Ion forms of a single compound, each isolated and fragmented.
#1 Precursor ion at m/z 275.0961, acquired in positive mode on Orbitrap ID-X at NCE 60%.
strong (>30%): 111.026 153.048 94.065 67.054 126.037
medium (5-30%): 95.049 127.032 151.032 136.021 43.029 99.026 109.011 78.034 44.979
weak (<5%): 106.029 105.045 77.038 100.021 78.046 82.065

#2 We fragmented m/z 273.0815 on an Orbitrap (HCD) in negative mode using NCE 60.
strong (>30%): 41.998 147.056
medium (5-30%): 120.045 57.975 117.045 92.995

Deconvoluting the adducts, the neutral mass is 274.0888 from 275.0961 as [M+H]+; 274.0888 from 273.0815 as [M-H]-.
formula: C13H14N4OS
fragments: from the [M-H]- precursor, 147.056 C8H7N2O-, 120.045 C7H6NO-, 117.045 C7H5N2-, 41.998 CNO-
smiles: Nc1nc2c(s1)CC(NC(=O)c1ccncc1)CC2
